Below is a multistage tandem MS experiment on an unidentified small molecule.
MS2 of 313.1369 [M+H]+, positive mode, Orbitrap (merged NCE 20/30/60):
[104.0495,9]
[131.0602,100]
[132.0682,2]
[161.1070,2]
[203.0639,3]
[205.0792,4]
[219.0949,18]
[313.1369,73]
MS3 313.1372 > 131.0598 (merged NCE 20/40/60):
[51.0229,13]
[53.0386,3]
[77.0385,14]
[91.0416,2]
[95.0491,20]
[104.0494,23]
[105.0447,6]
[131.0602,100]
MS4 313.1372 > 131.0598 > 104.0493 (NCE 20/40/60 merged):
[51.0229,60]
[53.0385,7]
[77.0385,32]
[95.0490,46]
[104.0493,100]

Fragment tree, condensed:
C18H21N2OS+ -(C10H14OS)-> C8H7N2+ -(CHN)-> C7H6N+
formula	C18H20N2OS
smiles	Cc1cccc(OCCCSCc2nc3ccccc3[nH]2)c1
